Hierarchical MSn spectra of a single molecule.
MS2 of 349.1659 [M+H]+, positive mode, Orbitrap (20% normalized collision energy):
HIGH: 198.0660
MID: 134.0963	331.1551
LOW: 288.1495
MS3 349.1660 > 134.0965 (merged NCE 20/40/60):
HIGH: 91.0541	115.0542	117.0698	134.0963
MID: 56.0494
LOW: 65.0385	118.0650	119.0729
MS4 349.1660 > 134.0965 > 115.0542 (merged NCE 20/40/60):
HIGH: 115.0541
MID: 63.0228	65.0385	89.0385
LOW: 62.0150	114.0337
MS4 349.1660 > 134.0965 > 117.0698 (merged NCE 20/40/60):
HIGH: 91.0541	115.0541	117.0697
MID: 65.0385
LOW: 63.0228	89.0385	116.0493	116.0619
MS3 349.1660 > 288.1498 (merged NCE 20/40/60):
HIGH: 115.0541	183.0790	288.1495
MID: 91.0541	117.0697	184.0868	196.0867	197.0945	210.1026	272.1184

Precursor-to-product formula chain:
C20H21N4O2+ -(C11H9N3O2)-> C9H12N+ -(H5N)-> C9H7+
C20H21N4O2+ -(C11H9N3O2)-> C9H12N+ -(H3N)-> C9H9+
C20H21N4O2+ -(CH3NO2)-> C19H18N3+
1. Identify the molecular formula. C20H20N4O2
2. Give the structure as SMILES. C(=O)(NC(C)C(O)c1ccccc1)c1ccc(Nc2ncccn2)cc1
